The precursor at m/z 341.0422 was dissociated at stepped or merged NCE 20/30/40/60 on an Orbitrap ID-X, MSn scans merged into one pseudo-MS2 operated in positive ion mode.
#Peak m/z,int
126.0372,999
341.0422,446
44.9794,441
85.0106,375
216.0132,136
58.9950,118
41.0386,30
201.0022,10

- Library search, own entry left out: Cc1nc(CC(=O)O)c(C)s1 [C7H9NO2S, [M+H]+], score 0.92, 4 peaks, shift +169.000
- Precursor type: [M+H]+
- Neutral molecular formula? C13H17BrN4S
- Precursor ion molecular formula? C13H18BrN4S+
- Assign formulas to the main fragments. 216.0132 C7H11BrN3+; 126.0372 C6H8NS+
- Which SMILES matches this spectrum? Cc1nc(C)c(CN2CC(Cn3cc(Br)cn3)C2)s1
- Molecule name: 5-({3-[(4-bromo-1H-pyrazol-1-yl)methyl]azetidin-1-yl}methyl)-2,4-dimethyl-1,3-thiazole
